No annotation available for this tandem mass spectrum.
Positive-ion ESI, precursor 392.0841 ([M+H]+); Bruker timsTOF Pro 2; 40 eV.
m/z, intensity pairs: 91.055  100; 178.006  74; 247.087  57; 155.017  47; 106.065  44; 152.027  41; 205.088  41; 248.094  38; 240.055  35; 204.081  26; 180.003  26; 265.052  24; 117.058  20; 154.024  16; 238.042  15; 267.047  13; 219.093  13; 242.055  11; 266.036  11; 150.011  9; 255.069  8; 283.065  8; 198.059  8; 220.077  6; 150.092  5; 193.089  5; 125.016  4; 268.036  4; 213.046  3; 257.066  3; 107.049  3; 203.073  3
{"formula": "C18H18ClN3O3S", "groups": "amide; sulfonamide; benzene ring; indole; aryl chloride", "smiles": "CN(C)S(=O)(=O)c1cccc(CNC(=O)c2[nH]c3ccccc3c2Cl)c1"}
